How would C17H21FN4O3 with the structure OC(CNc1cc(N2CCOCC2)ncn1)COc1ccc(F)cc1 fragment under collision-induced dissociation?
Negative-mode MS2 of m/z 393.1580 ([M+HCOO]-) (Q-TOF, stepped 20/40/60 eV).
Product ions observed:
91.0195 2 C6H3O-
111.0252 100 C6H4FO-
205.1090 4 C10H13N4O-
235.1200 7 C11H15N4O2-
347.1529 24 C17H20FN4O3-
Ion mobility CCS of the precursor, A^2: 193.7
